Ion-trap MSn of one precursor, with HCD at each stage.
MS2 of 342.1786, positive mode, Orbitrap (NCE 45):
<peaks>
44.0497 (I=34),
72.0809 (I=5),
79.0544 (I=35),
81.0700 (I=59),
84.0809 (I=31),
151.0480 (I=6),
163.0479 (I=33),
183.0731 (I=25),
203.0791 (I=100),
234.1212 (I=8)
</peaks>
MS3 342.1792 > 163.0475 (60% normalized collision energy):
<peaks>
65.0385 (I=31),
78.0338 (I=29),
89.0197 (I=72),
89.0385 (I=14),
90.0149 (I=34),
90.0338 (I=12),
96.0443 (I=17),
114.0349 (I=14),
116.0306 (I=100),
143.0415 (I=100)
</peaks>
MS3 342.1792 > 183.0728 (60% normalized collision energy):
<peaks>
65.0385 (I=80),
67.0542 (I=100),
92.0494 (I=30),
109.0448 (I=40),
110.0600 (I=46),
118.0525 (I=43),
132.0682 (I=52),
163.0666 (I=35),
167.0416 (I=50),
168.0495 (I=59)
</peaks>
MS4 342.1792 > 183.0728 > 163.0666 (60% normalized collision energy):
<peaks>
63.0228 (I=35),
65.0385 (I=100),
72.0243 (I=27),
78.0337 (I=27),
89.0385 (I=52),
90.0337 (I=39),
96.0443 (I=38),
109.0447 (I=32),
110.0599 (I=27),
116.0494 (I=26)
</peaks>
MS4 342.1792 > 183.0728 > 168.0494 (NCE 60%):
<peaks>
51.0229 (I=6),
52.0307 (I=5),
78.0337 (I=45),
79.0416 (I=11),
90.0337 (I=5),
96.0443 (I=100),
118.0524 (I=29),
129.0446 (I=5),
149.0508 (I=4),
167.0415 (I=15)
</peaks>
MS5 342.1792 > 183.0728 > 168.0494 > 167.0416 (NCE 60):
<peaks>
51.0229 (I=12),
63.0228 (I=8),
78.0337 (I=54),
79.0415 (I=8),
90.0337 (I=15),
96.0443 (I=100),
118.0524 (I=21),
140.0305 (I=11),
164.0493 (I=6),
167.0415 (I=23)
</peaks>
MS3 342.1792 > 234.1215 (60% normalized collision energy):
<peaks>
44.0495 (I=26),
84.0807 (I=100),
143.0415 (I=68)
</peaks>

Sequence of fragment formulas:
C17H23F3N3O+ -(C11H17NO)-> C6H6F3N2+
C17H23F3N3O+ -(C8H14FNO)-> C9H9F2N2+ -(FH)-> C9H8FN2+
C17H23F3N3O+ -(C8H14FNO)-> C9H9F2N2+ -(CH3)-> C8H6F2N2+ -(H)-> C8H5F2N2+
C17H23F3N3O+ -(C7H8O)-> C10H15F3N3+
1. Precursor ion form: [M+H]+
2. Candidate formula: C17H22F3N3O
3. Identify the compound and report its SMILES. C#CCCCCC(=O)N(C)CC1CCc2nc(C(F)(F)F)cn2C1
